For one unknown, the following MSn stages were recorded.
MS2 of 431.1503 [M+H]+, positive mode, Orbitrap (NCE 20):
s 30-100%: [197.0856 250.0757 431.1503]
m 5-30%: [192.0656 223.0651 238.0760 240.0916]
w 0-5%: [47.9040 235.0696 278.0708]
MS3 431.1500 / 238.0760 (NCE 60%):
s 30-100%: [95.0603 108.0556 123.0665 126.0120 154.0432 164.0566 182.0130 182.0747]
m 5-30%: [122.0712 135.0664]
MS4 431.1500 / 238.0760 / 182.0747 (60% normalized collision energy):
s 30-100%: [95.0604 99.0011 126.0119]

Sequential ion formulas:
C19H23N6O4S+, minus C10H11NO3 gives C9H12N5OS+, minus CN2O gives C8H12N3S+
Formula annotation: C19H22N6O4S
Common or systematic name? N-(3,4-DIMETHOXYPHENYL)-2-[3-OXO-7-(THIOMORPHOLIN-4-YL)-2H,3H-[1,2,4]TRIAZOLO[4,3-A]PYRIMIDIN-2-YL]ACETAMIDE
Suggested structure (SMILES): COc1ccc(NC(=O)Cn2nc3nc(N4CCSCC4)ccn3c2=O)cc1OC
